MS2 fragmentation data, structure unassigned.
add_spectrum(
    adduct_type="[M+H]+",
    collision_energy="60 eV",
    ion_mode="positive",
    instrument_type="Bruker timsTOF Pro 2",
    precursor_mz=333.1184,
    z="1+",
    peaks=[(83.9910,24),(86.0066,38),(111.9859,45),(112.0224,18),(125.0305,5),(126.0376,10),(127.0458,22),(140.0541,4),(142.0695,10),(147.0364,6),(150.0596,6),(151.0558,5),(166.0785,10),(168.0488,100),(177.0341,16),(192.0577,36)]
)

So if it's [M+H]+, the molecule itself is 333.1184 - 1.0073 = 332.1111 Da.
Taking C16H17FN4OS from the 73 candidates at 10 ppm (+1.2 ppm error, RDBE 10).
MS2 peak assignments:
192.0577 C9H7FN3O+, loss of C7H11NS
168.0488 C8H10NOS+, loss of C8H8FN3
166.0785 C8H9FN3+, loss of C8H9NOS
150.0596 C8H7FN2+, loss of C8H11N2OS
147.0364 C8H4FN2+, loss of C8H14N2OS
126.0376 C6H8NS+, loss of C10H10FN3O
111.9859 C4H2NOS+, loss of C12H16FN3
We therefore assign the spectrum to n1c(NC(=O)c2csc(C(C)(C)C)n2)n(C)c2ccc(F)cc12, a compound of formula C16H17FN4OS.
